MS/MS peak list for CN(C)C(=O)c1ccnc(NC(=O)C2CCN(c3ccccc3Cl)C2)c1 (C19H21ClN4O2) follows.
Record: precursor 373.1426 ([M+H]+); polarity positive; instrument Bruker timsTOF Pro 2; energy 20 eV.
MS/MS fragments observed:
<5%: m/z 234.124 [C12H16N3O2+]
5-30%: m/z 180.058 [C10H11ClN+],246.124 [C13H16N3O2+],355.132 [C19H20ClN4O+]
>30%: m/z 166.098 [C8H12N3O+],208.053 [C11H11ClNO+],373.143 [C19H22ClN4O2+]
